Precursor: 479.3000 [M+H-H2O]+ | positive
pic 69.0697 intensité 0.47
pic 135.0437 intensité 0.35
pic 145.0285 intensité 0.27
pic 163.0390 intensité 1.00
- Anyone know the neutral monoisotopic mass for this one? 496.3036
- Formula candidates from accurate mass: C27H43F2N2O2P (+0.5 ppm), C27H44O8 (-0.7 ppm), C30H47Cl2F (-1.2 ppm); 58 CHNOPSFCl formulas within 5 ppm
- Neutral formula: C27H44O8
- Any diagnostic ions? 69.0697 = prenyl cation
- NPClassifier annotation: Terpenoids > Steroids
- SMILES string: CC(O)(CO)CCC(O)C(C)(O)C1CCC2(O)C3=CC(=O)C4CC(O)C(O)CC4(C)C3CCC12C
- In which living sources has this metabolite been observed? Vitex glabrata, Chenopodium quinoa and others
- Instrument: Orbitrap ID-X
- CE: 60% (normalized)
